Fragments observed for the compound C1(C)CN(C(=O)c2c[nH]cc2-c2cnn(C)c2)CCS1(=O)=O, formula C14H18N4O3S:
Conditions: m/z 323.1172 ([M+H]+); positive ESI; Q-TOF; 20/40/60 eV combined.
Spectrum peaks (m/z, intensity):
-----
174.068   100 [C9H8N3O+]
159.043   16
133.040   14 [C7H5N2O+]
119.061   7 [C7H7N2+]
323.118   5 [C14H19N4O3S+]
146.072   4 [C8H8N3+]
105.045   3 [C6H5N2+]
106.031   2 [C3H8NOS+]
-----
